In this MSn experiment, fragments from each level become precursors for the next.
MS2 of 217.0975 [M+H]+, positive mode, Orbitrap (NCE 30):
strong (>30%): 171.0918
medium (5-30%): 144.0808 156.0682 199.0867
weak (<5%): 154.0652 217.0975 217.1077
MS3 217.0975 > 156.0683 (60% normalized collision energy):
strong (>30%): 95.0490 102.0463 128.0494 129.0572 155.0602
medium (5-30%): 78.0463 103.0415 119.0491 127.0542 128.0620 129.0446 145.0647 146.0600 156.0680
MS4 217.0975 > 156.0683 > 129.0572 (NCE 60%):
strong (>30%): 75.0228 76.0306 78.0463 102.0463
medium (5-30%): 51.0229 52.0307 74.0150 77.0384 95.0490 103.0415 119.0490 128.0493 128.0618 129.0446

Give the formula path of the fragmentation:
C12H13N2O2+ -(C2H5O2)-> C10H8N2+ -(CHN)-> C9H7N+
From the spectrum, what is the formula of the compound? C12H12N2O2. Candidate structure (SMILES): c1cccc2c1c(C1CC1C(=O)O)nn2C.
